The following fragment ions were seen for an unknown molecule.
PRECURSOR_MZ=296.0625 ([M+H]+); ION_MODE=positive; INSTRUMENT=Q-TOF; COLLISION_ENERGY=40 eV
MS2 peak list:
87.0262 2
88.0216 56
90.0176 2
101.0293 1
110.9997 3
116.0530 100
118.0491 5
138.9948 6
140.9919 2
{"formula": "C13H14ClN3OS", "smiles": "Clc1ccc(-c2nc(CN3CCSCC3)no2)cc1"}
